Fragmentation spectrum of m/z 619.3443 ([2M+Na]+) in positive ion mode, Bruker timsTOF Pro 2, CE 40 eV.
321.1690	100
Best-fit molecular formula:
C17H22N4O
Main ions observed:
321.1690 C17H22N4NaO+
How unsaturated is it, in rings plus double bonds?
9
